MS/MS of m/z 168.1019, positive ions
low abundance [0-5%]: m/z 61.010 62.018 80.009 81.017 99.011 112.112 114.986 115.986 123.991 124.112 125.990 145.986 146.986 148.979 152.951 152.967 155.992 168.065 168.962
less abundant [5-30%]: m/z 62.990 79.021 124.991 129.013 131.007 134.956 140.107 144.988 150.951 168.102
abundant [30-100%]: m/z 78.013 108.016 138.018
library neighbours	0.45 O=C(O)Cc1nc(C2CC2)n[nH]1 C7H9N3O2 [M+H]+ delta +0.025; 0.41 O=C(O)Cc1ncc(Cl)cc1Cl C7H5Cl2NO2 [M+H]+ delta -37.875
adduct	[M+H-H2O]+
formula	C9H15NO3
precursor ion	C9H14NO2+
instrument	Orbitrap ID-X
collision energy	NCE 15%
